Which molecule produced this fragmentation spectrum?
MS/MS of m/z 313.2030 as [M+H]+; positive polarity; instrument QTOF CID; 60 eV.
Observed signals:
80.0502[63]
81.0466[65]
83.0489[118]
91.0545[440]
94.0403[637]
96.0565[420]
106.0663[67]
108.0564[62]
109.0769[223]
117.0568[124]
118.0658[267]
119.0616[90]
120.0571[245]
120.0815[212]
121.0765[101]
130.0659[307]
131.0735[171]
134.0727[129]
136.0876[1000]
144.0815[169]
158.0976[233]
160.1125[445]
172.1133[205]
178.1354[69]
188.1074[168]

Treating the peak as [M+H]+ leaves a neutral of 313.2030 - 1.0073 = 312.1957 Da.
20 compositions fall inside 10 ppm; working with C18H24N4O (+2.3 ppm; RDBE 9).
Given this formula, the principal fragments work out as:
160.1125 C11H14N+, loss of C7H11N3O
158.0976 C11H12N+, loss of C7H13N3O
136.0876 C7H10N3+, loss of C11H15NO
130.0659 C9H8N+, loss of C9H17N3O
120.0571 C6H6N3+, loss of C12H19NO
118.0658 C8H8N+, loss of C10H17N3O
96.0565 C4H6N3+, loss of C14H19NO
94.0403 C4H4N3+, loss of C14H21NO
91.0545 C7H7+, loss of C11H18N4O
Cleavage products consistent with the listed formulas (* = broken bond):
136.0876 *C(*)Nc1cnn(CCC)c1
130.0659 *CCN(*)c1ccc(C)cc1
118.0658 *CN(*)c1ccc(C)cc1
96.0565 *Cn1cc(N*)cn1
Output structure N(c1cnn(CCC)c1)C1CCCN(c2ccc(C)cc2)C1=O, formula C18H24N4O.
